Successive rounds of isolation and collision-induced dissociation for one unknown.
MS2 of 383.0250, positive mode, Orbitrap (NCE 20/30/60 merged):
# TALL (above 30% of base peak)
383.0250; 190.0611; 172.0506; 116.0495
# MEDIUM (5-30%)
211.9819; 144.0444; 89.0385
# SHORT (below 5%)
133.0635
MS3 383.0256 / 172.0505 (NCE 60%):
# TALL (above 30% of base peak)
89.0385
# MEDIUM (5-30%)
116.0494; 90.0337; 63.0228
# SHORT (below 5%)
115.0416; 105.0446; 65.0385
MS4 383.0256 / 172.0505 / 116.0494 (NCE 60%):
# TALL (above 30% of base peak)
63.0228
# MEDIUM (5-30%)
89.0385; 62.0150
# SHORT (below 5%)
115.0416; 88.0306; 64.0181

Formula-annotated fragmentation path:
C16H12BrN6O+, minus C7H6BrN3 gives C9H6N3O+, minus CN2O gives C8H6N+
What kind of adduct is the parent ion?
[M+H]+
Which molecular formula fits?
C16H11BrN6O
Report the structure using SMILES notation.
O=C(Nc1n[nH]c2cc(Br)ccc12)c1cc(-c2cccnc2)n[nH]1
